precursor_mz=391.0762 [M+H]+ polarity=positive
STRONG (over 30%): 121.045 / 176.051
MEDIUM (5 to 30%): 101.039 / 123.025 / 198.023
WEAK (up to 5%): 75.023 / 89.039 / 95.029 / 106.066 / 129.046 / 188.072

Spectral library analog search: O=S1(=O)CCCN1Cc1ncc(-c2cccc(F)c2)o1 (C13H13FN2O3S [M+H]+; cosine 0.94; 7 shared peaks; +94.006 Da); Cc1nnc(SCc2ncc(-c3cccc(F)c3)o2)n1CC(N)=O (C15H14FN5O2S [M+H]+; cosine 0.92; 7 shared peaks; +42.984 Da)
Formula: C18H15FN2O5S
Write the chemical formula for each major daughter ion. 176.051 C10H7FNO+, 101.039 C8H5+
Propose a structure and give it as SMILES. Cc1ccc(S(N)(=O)=O)cc1C(=O)OCc1ncc(-c2ccc(F)cc2)o1
Instrument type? Bruker timsTOF Pro 2
CE: 20/40/60 eV combined
Collision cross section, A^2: 198.6
